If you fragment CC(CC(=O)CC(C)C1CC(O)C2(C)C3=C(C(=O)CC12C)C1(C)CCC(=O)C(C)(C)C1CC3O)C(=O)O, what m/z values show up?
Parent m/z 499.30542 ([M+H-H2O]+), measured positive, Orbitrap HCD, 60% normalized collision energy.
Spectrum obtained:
strong (>30%): 69.03333 93.06992 119.04920 175.07623
